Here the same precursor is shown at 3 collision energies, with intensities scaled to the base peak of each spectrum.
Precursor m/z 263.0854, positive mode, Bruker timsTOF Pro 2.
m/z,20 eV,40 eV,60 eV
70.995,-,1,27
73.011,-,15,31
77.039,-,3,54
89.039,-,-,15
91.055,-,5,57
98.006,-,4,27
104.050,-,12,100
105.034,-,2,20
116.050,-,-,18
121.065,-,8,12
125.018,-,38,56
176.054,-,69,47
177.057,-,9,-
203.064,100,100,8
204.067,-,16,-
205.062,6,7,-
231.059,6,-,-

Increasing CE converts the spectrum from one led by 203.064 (C11H11N2S+) to one led by 104.050 (C7H6N+).
Adduct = [M+H]+
Fragments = 203.064 C11H11N2S+; 125.018 C5H5N2S+; 121.065 C8H9O+; 116.050 C8H6N+; 105.034 C7H5O+; 104.050 C7H6N+; 98.006 C4H4NS+; 91.055 C7H7+
Formula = C13H14N2O2S
Smiles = c1ccc(C(OC)C(=O)Nc2nc(C)cs2)cc1
